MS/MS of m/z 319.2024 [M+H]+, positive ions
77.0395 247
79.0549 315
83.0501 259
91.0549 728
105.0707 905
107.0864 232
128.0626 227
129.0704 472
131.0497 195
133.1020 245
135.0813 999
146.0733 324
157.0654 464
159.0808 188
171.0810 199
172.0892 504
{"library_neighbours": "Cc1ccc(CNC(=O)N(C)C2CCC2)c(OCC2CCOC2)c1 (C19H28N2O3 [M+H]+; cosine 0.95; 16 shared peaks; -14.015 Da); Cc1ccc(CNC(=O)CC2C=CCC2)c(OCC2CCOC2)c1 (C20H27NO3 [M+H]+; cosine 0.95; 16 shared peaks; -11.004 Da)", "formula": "C18H26N2O3", "fragments": "135.0813 C9H11O+, 105.0707 C8H9+, 91.0549 C7H7+", "groups": "amide; secondary amine; benzene ring; pyrrolidine", "smiles": "Cc1ccc(CNC(=O)C2CCNC2)c(OCC2CCOC2)c1", "instrument": "Bruker timsTOF Pro 2", "collision_energy": "60 eV", "ccs": "178.8"}
